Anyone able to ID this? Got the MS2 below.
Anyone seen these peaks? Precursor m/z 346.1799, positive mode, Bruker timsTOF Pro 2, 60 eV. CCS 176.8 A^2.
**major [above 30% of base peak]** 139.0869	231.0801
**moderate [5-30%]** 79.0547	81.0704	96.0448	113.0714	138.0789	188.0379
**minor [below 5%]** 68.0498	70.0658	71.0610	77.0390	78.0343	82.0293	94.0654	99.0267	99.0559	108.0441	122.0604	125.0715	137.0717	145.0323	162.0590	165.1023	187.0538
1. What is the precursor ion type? [M+H]+
2. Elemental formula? C15H27N3O4S
3. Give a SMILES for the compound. S1(=O)(=O)CCC2CN(C(=O)NCCN3CCOCC3(C)C)CC21
